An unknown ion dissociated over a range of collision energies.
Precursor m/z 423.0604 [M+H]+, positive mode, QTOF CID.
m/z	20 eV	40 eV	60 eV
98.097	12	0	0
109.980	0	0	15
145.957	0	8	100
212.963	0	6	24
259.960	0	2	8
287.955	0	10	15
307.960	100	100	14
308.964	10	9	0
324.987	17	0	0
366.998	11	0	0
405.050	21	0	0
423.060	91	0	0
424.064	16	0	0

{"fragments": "405.050 C16H14Cl2F3N4O+; 366.998 C12H8Cl2F3N4O2+; 324.987 C10H6Cl2F3N4O+; 307.960 C10H3Cl2F3N3O+; 98.097 C6H12N+", "formula": "C16H15Cl2F3N4O2", "smiles": "CC=CCC(CO)NC(=O)c1cnn(-c2ncc(Cl)cc2Cl)c1C(F)(F)F"}
